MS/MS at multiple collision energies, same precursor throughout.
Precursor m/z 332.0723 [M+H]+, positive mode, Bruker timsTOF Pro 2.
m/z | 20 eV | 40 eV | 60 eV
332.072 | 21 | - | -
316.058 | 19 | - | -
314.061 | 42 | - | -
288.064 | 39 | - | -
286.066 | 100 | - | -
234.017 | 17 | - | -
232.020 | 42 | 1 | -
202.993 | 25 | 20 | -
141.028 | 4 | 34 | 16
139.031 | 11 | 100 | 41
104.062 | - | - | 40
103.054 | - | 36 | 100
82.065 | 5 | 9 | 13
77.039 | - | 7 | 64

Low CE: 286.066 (C13H17ClNO2S+) most intense. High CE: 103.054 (C8H7+) most intense.
fragments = 314.061 C14H17ClNO3S+, 286.066 C13H17ClNO2S+, 232.020 C9H11ClNO2S+, 202.993 C8H8ClO2S+, 139.031 C8H8Cl+, 103.054 C8H7+, 82.065 C5H8N+, 77.039 C6H5+
formula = C14H18ClNO4S
smiles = Cc1cc(S(=O)(=O)N2CCC(C(=O)O)CC2)c(C)cc1Cl
